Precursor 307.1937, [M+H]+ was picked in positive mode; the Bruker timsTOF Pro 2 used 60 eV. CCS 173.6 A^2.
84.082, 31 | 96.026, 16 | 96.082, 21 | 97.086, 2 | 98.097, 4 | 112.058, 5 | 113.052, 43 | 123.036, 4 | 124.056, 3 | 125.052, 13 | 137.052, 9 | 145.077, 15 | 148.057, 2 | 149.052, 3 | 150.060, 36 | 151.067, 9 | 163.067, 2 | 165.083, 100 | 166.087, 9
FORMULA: C16H23FN4O
GROUPS: amide; tertiary amine; pyridine; piperidine; pyrrolidine; aryl fluoride
SMILES: O=C(CN1CCC(Nc2ncccc2F)CC1)N1CCCC1
